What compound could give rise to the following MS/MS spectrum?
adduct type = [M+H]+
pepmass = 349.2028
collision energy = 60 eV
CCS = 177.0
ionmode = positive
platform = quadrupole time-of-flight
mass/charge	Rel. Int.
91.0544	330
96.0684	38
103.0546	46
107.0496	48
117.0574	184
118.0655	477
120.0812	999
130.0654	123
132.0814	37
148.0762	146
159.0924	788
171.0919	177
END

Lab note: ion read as [M+H]+, so M = 349.2028 - 1.0073 = 348.1955 Da.
With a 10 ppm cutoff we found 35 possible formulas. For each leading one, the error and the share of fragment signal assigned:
C21H24N4O +1.5 ppm, 100%
C18H25FN4O2 -1.8 ppm, 100%
C19H29N2O2P -3.3 ppm, 100%
C20H29ClN2O -3.8 ppm, 100%
Parsimony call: C21H24N4O (+1.5 ppm, RDBE 12) beats C18H25FN4O2, which covers the fragments equally but needs more heteroatom kinds.
Given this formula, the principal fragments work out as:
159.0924 C10H11N2+, loss of C11H14N2O
120.0812 C8H10N+, loss of C13H15N3O
118.0655 C8H8N+, loss of C13H17N3O
117.0574 C8H7N+, loss of C13H18N3O
91.0544 C7H7+, loss of C14H18N4O; benzyl/tropylium
Annotation: CNC(=O)c1ccc(CN(C)Cc2cnc(C)n2-c2ccccc2)cc1, C21H24N4O
Positional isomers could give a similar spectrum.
